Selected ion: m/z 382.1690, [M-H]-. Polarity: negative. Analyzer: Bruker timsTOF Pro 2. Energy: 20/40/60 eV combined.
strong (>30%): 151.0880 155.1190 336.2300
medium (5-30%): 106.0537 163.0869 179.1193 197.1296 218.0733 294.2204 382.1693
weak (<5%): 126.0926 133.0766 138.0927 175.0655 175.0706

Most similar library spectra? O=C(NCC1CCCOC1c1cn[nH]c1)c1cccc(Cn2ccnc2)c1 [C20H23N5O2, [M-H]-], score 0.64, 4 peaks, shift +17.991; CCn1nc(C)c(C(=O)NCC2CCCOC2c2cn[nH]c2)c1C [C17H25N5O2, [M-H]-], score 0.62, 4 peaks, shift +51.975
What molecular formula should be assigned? C20H22FN5O2
Which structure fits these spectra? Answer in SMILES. Cc1c(C(=O)NCC2CCCOC2c2cn[nH]c2)cnn1-c1ccc(F)cc1
